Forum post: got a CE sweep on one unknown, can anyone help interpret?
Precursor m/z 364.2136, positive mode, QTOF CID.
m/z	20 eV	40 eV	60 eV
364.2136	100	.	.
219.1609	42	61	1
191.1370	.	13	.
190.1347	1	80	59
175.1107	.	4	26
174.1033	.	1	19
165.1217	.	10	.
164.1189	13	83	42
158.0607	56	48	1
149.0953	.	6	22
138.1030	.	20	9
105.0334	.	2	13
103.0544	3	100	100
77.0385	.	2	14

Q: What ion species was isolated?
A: [M+H]+
Q: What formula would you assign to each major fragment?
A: 219.1609 C12H19N4+; 190.1347 C11H16N3+; 174.1033 C10H12N3+; 164.1189 C9H14N3+; 158.0607 C10H8NO+; 138.1030 C7H12N3+; 77.0385 C6H5+
Q: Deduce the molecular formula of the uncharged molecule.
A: C21H25N5O
Q: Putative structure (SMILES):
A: CC(C)c1ccnc(N2CCN(Cc3ncc(-c4ccccc4)o3)CC2)n1
